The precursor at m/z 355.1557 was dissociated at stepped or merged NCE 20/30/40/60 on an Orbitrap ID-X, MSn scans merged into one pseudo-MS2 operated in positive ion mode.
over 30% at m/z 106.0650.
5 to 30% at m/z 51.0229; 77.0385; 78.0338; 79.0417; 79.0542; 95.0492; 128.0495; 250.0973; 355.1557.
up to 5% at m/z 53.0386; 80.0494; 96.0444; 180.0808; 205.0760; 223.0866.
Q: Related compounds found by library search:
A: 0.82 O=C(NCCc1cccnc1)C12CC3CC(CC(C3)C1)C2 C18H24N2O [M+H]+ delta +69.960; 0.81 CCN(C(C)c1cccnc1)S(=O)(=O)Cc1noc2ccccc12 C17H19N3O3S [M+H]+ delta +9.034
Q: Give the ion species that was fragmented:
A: [M+H]+
Q: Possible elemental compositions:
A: C14H20ClFN8 (+0.2 ppm), C22H18N4O (+1.0 ppm), C11H20F6N4O2 (-1.8 ppm), C19H19FN4O2 (-2.2 ppm); 36 CHNOPSFCl formulas within 5 ppm
Q: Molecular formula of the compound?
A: C22H18N4O
Q: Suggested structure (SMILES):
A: O=C(NCCc1ccncc1)c1cc(-c2ccccn2)nc2ccccc12
